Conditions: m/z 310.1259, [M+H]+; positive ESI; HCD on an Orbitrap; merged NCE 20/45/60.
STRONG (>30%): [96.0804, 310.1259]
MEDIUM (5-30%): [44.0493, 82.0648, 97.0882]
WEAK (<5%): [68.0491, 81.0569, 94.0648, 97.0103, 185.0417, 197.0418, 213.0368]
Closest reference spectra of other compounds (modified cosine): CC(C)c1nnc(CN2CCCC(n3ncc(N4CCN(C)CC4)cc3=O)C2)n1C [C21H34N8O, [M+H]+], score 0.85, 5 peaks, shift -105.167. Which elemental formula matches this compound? C19H19NOS. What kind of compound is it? Cycloheptathiophenes. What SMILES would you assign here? CN1CCC(=C2c3ccccc3CC(=O)c3sccc32)CC1. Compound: ketotifen.
